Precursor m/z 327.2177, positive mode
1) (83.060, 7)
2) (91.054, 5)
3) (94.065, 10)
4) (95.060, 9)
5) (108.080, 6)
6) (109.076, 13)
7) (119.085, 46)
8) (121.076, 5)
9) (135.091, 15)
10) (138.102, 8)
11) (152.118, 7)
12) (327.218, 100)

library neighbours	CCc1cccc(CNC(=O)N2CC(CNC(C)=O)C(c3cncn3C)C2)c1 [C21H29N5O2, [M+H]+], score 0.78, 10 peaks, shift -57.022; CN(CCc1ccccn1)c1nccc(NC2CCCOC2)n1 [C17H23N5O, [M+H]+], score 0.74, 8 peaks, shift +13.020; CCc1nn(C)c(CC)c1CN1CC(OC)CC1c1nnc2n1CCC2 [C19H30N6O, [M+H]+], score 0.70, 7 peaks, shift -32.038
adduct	[M+H]+
formula	C19H26N4O
fragments	135.091 C8H11N2+; 119.085 C9H11+; 109.076 C6H9N2+
rdbe	9
groups	amide, secondary amine, benzene ring, pyrrolidine, imidazole
smiles	CCc1cccc(CC(=O)NCC2CNCC2c2cncn2C)c1
instrument	Orbitrap ID-X
collision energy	NCE 15/20/45/60 merged
